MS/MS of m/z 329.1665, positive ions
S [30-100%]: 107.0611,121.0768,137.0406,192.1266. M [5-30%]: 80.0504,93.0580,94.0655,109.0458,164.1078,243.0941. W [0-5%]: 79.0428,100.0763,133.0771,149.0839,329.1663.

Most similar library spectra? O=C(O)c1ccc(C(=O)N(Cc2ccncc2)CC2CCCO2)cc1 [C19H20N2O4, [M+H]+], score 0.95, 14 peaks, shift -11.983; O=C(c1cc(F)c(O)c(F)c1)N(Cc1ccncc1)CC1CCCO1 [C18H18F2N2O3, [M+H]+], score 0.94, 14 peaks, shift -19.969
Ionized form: [M+H]+
Provide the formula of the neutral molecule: C19H21FN2O2
Proposed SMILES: C(=O)(c1ccc(C)cc1F)N(Cc1ccncc1)CC1CCCO1
Instrument: Bruker timsTOF Pro 2
Collision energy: 40 eV
CCS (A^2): 181.5
